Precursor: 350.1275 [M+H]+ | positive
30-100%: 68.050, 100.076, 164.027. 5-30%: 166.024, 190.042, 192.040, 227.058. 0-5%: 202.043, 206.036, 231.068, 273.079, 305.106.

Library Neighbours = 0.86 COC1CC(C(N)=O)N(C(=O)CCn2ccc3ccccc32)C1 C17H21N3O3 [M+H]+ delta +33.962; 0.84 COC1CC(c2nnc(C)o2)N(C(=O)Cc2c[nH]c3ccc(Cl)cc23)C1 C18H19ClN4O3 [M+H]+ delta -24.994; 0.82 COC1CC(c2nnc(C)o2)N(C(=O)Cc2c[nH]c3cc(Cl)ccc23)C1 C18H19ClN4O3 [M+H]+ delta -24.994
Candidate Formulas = C10H20ClN9OS (+0.6 ppm), C10H19F4N5O2S (+1.9 ppm), C17H20ClN3O3 (+2.6 ppm); 81 CHNOPSFCl formulas within 10 ppm
Formula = C17H20ClN3O3
Fragments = 305.106 C16H18ClN2O2+; 190.042 C11H9ClN+; 164.027 C9H7ClN+; 100.076 C5H10NO+; 68.050 C4H6N+
Smiles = C(Cn1ccc2cc(Cl)ccc21)C(=O)N1CC(OC)CC1C(N)=O
Name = (2S,4S)-1-[3-(5-chloro-1H-indol-1-yl)propanoyl]-4-methoxypyrrolidine-2-carboxamide
Instrument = Bruker timsTOF Pro 2
Collision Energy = 40 eV
Ccs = 171.5
